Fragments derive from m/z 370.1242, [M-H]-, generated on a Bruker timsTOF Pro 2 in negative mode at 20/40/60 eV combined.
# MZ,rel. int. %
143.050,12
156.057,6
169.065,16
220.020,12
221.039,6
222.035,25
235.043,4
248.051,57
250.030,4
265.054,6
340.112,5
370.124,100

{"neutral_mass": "371.1304", "formula": "C19H21N3O3S", "fragments": "221.039 C10H9N2O2S-, 220.020 C9H6N3O2S-, 156.057 C9H6N3-", "groups": "sulfone; alcohol; benzene ring; pyrimidine", "smiles": "Cc1ccccc1CC(CO)Nc1ncnc2ccc(S(C)(=O)=O)cc12"}
